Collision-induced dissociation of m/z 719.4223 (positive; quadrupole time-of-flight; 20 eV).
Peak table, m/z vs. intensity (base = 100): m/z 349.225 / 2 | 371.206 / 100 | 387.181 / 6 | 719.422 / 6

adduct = [2M+Na]+
formula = C18H28N4O3
precursor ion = C36H56N8NaO6+
